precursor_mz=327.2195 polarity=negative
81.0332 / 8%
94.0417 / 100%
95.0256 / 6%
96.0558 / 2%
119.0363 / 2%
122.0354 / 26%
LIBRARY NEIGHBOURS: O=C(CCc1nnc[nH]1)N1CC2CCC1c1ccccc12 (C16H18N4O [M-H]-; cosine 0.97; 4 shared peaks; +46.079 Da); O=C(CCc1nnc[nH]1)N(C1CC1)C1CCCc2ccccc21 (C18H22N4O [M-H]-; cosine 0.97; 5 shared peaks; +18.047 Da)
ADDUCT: [M-H]-
CANDIDATE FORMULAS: C19H28N4O (+1.4 ppm), C9H26F2N10O (+2.6 ppm), C19H33FOS (+9.6 ppm); 14 CHNOPSFCl formulas within 10 ppm
FORMULA: C19H28N4O
FRAGMENTS: 122.0354 C5H4N3O-; 94.0417 C4H4N3-; 81.0332 C5H5O-
GROUPS: amide, benzene ring
SMILES: C(CC(=O)NCC(C)(C)c1ccc(C(C)(C)C)cc1)c1nnc[nH]1
INSTRUMENT: Bruker timsTOF Pro 2
COLLISION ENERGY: 60 eV
CCS: 186.1
